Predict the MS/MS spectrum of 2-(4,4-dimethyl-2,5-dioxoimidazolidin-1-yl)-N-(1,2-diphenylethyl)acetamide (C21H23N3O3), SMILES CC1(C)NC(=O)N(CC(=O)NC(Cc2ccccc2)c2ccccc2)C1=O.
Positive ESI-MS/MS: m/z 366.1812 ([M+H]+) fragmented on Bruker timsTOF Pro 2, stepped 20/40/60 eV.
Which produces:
# peak_mz,INTENSITY,Annotation
77.0391,9,C6H5+
103.0547,35,C8H7+
113.0716,12,C5H9N2O+
141.0668,22,C6H9N2O2+
153.0706,6,
165.0700,29,
166.0781,43,
169.0610,22,C7H9N2O3+
178.0779,4,C14H10+
179.0856,10,C14H11+
181.1016,100,C14H13+
186.0877,30,C7H12N3O3+
Collision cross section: 269.6
